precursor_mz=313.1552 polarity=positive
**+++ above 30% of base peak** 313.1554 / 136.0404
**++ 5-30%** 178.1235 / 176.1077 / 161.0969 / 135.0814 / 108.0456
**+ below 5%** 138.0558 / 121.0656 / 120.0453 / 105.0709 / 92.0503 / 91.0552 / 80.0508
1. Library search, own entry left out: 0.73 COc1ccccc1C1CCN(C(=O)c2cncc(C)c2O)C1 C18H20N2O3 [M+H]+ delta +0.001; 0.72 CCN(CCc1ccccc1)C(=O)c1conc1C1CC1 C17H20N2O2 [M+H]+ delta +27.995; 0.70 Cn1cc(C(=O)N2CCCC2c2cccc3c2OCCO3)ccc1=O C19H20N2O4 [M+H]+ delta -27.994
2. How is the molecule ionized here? [M+H]+
3. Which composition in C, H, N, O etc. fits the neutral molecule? C18H20N2O3
4. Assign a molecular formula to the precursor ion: C18H21N2O3+
5. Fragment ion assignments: 178.1235 C11H16NO+, 176.1077 C11H14NO+, 161.0969 C11H13O+, 138.0558 C7H8NO2+, 136.0404 C7H6NO2+, 135.0814 C9H11O+, 108.0456 C6H6NO+, 80.0508 C5H6N+
6. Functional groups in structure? amide; methoxy; benzene ring; pyridine
7. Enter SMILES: COc1ccc2c(c1)CCCN(C(=O)c1c[nH]c(=O)cc1C)C2
8. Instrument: Bruker timsTOF Pro 2
9. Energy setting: 20/40/60 eV combined
10. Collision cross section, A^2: 176.1
